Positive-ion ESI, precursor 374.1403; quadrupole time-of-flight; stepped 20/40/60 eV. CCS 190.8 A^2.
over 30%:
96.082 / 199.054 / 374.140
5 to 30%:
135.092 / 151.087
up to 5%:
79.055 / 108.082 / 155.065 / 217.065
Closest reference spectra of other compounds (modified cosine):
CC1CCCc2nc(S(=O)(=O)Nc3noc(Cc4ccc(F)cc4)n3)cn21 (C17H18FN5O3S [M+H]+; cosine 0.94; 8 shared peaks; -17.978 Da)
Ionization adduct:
[M+H]+
Theoretical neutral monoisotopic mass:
373.1321
Which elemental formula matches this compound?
C16H19N7O2S
Report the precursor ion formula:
C16H20N7O2S+
Write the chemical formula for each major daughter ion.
155.065 C7H11N2S+; 135.092 C8H11N2+
Give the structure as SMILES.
CC1CCCc2nc(S(=O)(=O)Nc3ncn(Cc4ccncc4)n3)cn21
